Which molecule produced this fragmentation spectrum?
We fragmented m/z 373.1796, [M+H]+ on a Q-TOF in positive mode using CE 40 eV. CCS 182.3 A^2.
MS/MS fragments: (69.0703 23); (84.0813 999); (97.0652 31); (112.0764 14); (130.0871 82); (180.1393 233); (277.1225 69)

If [M+H]+ is correct, the neutral compound is 373.1796 - 1.0073 = 372.1723 Da.
Candidate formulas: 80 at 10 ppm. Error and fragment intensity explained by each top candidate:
C15H22F2N6O3 +0.5 ppm, 100%
C10H28N8O3S2 -0.7 ppm, 100%
C17H28N2O5S +1.2 ppm, 100%
C19H25N4O2P +2.2 ppm, 100%
C12H23F3N6O4 -2.6 ppm, 100%
Peak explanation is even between C17H28N2O5S and C15H22F2N6O3. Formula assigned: C17H28N2O5S (+1.2 ppm, RDBE 5).
Annotated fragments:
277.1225 C11H21N2O4S+, loss of C6H8O
180.1393 C11H18NO+, loss of C6H11NO4S
130.0871 C6H12NO2+, loss of C11H17NO3S
97.0652 C6H9O+, loss of C11H20N2O4S
84.0813 C5H10N+, loss of C12H19NO5S; tetrahydropyridinium (piperidine type)
Which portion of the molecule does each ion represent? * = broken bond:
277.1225 *N1CCCC(S(=O)(=O)N2CCCC(C(=O)O)C2)C1
180.1393 *C1CCCN(C(=O)C2CCCC2)C1
130.0871 *N1CCCC(C(=O)O)C1
97.0652 *C(=O)C1CCCC1
Compound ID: 1-[(1-cyclopentanecarbonylpiperidin-3-yl)sulfonyl]piperidine-3-carboxylic acid; molecular formula C17H28N2O5S; SMILES O=C(O)C1CCCN(S(=O)(=O)C2CCCN(C(=O)C3CCCC3)C2)C1
